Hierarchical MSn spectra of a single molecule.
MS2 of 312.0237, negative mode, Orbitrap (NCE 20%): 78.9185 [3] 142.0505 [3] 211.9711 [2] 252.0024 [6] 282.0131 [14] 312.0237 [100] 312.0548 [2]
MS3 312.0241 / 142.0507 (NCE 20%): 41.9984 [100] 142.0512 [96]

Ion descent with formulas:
C13H15BrNO3-, minus C7H7Br gives C6H8NO3-
adduct: [M-H]-
formula: C13H16BrNO3
smiles: Cc1c(Br)cccc1C(=O)NC1(CO)CCOC1
